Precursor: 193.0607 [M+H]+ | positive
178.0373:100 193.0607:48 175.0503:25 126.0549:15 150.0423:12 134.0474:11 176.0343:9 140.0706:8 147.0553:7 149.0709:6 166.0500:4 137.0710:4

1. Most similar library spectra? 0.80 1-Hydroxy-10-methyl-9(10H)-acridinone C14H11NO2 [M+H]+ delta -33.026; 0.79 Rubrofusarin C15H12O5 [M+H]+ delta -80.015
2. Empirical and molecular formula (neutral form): C9H8N2O3
3. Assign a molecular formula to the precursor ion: C9H9N2O3+
4. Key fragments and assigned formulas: 178.0373 C8H6N2O3+; 176.0343 C9H6NO3+; 175.0503 C9H7N2O2+; 150.0423 C7H6N2O2+; 134.0474 C7H6N2O+
5. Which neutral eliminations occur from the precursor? CH3 (a methyl radical) to 178.0373, H3N (ammonia) to 176.0343, H2O (water) to 175.0503
6. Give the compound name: 7-Methoxypyrazolo[1,5-a]pyridine-3-carboxylic acid
7. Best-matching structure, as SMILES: OC(=O)c1cnn2c(OC)cccc12
8. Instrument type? Orbitrap ID-X
9. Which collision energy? 30% (normalized)
